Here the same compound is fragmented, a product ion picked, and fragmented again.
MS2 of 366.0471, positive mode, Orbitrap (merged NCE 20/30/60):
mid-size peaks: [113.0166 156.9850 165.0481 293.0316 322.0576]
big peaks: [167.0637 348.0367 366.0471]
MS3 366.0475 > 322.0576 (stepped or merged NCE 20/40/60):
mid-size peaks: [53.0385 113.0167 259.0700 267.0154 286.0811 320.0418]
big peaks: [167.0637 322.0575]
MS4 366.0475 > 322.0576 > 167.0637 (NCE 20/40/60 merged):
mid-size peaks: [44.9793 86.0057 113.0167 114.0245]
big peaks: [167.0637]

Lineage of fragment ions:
C16H14ClFN3O2S+ -(CO2)-> C15H14ClFN3S+ -(C7H3ClFN)-> C8H11N2S+
Q: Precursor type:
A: [M+H]+
Q: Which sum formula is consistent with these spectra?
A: C16H13ClFN3O2S
Q: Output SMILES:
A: Cc1nc2sc(C)c(C)n2c(=O)c1NC(=O)c1c(F)cccc1Cl
